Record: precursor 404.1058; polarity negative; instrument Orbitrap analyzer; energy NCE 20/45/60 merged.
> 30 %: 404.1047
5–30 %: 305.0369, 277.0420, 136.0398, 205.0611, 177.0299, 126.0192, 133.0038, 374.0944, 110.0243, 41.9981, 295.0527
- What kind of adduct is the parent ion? [M-H]-
- Formula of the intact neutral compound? C19H17F2N3O5
- Functional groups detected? amide, lactam, phenol, benzene ring, pyridine, aryl fluoride
- Give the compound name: Cabotegravir
- Connectivity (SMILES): CC1COC2Cn3cc(C(=O)NCc4ccc(F)cc4F)c(=O)c(O)c3C(=O)N12
